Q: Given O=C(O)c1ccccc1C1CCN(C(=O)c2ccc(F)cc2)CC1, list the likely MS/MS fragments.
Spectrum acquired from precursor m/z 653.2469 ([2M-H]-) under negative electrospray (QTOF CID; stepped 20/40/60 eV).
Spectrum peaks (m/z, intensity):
**s [>30%]** 326.1202 [C19H17FNO3-]
**m [5-30%]** 186.0922 [C12H12NO-]
**w [<5%]** 164.0508, 138.0352
CCS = 255.8
